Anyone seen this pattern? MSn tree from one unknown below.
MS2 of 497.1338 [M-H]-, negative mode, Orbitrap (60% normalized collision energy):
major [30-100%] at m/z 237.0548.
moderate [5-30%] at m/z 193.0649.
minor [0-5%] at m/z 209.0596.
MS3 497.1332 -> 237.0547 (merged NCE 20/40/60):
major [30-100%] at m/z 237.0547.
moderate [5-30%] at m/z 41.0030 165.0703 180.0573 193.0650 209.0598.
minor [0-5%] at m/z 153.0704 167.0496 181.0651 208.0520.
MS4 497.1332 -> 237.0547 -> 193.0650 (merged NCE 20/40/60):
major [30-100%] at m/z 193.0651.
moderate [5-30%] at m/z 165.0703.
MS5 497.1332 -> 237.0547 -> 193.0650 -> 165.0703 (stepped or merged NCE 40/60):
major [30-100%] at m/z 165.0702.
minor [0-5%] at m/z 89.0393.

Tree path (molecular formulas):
C28H21N2O7- -(C13H12N2O4)-> C15H9O3- -(CO2)-> C14H9O- -(CO)-> C13H9-
formula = C28H22N2O7
name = EiM07-29406
smiles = O=c1cc(-c2ccccc2)c2ccc(OCC(=O)NC(Cc3c[nH]c4ccc(O)cc34)C(=O)O)cc2o1
